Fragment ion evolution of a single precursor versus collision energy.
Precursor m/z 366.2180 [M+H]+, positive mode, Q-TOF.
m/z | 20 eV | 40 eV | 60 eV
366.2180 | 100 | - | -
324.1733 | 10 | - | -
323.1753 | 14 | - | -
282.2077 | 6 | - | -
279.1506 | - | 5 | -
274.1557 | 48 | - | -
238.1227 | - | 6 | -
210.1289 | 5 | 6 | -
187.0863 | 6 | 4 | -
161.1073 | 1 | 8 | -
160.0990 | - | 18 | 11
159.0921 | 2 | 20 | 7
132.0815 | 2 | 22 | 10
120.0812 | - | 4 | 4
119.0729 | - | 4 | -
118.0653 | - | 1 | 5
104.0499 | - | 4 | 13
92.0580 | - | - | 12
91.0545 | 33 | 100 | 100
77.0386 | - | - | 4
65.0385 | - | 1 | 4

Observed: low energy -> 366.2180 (C22H28N3O2+) base peak; high energy -> 91.0545 (C7H7+) base peak.
Fragmentation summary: 324.1733 C19H22N3O2+, 323.1753 C20H23N2O2+, 274.1557 C15H20N3O2+, 160.0990 C10H12N2+, 159.0921 C10H11N2+, 132.0815 C9H10N+, 104.0499 C7H6N+, 91.0545 C7H7+. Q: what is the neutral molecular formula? C22H27N3O2. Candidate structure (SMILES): CC(C)N(Cc1ccccc1)C(=O)C(=O)N1CCN(c2ccccc2)CC1.
